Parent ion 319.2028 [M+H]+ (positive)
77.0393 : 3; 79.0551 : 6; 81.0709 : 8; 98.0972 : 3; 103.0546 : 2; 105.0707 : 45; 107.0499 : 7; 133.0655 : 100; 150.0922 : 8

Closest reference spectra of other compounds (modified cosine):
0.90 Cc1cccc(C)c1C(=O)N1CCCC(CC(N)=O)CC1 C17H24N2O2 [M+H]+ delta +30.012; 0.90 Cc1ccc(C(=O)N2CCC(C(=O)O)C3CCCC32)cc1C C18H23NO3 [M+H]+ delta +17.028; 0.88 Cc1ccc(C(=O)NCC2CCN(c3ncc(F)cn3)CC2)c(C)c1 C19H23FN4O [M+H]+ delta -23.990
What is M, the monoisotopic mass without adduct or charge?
318.1943
MolecularFormula:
C18H26N2O3
What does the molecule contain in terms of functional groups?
urea; benzene ring
Give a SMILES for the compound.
CCOC1CC(CCNC(=O)NC2COc3ccccc3C2)C1
MS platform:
Bruker timsTOF Pro 2
Energy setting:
40 eV
